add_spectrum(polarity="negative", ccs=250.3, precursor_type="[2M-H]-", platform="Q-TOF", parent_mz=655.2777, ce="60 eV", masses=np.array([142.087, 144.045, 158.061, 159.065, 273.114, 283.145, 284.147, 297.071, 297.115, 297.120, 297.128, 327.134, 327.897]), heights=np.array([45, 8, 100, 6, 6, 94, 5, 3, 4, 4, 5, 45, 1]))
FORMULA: C18H20N2O4
SMILES: O=C(Cn1ccc(=O)c2ccccc21)N1CC(C)C(C)(C(=O)O)C1
